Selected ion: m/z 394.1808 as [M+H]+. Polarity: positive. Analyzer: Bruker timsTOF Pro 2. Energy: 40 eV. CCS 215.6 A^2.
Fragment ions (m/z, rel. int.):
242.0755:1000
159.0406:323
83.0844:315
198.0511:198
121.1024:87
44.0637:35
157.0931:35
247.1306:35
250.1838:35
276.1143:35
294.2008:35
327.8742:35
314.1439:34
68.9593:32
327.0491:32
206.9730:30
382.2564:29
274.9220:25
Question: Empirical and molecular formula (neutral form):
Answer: C19H25ClFN5O
Question: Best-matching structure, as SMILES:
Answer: CC(c1nnnn1C1CCCCC1)N1CCOC(c2ccc(F)c(Cl)c2)C1
